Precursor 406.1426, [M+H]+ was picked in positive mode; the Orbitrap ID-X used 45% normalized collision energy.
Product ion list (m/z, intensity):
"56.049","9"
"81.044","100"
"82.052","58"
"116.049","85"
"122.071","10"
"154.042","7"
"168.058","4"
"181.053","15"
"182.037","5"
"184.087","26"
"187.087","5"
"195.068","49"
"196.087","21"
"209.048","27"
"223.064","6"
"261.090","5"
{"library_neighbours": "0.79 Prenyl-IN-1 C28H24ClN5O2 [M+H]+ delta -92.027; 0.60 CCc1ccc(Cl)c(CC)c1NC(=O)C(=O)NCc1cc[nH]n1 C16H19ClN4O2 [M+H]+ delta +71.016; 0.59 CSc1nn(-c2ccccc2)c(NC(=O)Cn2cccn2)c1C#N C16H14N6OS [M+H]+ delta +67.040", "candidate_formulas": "C16H27ClF3NO3S (+0.2 ppm), C22H28ClNS2 (+0.4 ppm), C22H20ClN5O (-0.8 ppm); 73 CHNOPSFCl formulas within 5 ppm", "formula": "C22H20ClN5O", "fragments": "209.048 C10H10ClN2O+, 196.087 C12H10N3+, 195.068 C10H12ClN2+, 184.087 C11H10N3+, 181.053 C9H10ClN2+, 116.049 C8H6N+, 82.052 C4H6N2+, 81.044 C4H5N2+", "smiles": "N#Cc1ccc(Cn2cncc2CN2CCN(c3cccc(Cl)c3)C(=O)C2)cc1"}
